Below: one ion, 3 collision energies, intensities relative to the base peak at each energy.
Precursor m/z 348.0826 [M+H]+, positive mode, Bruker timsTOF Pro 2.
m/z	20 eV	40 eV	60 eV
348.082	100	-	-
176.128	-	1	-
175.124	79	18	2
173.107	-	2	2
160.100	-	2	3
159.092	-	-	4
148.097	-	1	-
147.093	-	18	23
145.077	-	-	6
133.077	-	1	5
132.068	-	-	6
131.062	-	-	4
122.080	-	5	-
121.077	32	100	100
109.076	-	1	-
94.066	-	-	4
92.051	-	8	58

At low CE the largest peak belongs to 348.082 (C15H19BrN5+); by high CE, 121.077 (C7H9N2+) is largest.
- Assigned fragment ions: 175.124 C11H15N2+, 147.093 C9H11N2+, 121.077 C7H9N2+, 92.051 C6H6N+
- Formula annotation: C15H18BrN5
- Structure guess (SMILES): Cc1ccc(N2CCC(Nc3ncc(Br)cn3)CC2)nc1
